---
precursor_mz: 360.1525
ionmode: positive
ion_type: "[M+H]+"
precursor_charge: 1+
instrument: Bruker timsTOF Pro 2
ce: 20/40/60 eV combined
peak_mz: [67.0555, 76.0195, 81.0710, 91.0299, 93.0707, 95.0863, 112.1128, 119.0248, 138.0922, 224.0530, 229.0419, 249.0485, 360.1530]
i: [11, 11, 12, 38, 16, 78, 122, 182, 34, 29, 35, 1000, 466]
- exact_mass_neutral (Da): 359.1445
- Predicted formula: C19H19F2N3O2
- Identify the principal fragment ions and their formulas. 249.0485 C12H7F2N2O2+, 112.1128 C7H14N+, 95.0863 C7H11+
- Which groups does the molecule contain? urea; benzene ring; pyridine; pyrrolidine; aryl fluoride
- Compound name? N-[2-(2,4-difluorophenoxy)pyridin-4-yl]-octahydrocyclopenta[b]pyrrole-1-carboxamide
- What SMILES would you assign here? O=C(Nc1ccnc(Oc2ccc(F)cc2F)c1)N1CCC2CCCC21
